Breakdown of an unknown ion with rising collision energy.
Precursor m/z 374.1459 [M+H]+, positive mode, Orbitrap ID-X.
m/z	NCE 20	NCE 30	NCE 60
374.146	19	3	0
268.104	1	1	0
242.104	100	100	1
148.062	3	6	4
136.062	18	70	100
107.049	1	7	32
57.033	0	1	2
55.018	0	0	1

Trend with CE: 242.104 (C12H12N5O+) dominant early, 136.062 (C5H6N5+) dominant late.
formula	C17H19N5O5
smiles	OCC1OC(n2cnc3c(NCc4ccc(O)cc4)ncnc32)C(O)C1O
name	N6-(4-Hydroxybenzyl)-adenosine
